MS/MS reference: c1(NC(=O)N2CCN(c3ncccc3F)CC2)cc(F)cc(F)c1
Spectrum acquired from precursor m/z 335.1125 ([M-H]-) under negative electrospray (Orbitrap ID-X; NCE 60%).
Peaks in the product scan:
strong (>30%): 93.045 111.036
medium (5-30%): 91.030 118.041 128.031 154.010 158.072 160.087
weak (<5%): 41.998 64.019 117.045 131.061 132.056 134.004 134.072
